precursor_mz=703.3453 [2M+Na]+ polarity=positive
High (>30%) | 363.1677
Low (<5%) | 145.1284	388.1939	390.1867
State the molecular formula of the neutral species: C20H24N2O3. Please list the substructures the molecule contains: amide; methoxy; benzene ring; pyridine; pyrrolidine. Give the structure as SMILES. COCC1CC(OC)CN1C(=O)c1cccc(-c2ccccn2)c1C. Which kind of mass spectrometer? Bruker timsTOF Pro 2. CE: stepped 20/40/60 eV. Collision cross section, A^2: 270.1.
